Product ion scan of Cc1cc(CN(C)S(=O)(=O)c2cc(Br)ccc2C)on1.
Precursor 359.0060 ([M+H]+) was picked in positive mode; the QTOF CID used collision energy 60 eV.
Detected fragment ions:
M/Z | Abundance | annotation
----- | ----- | -----
84.044 | 4 | C4H6NO+
89.039 | 30 | C7H5+
90.047 | 72 | C7H6+
168.965 | 100 | C7H6Br+
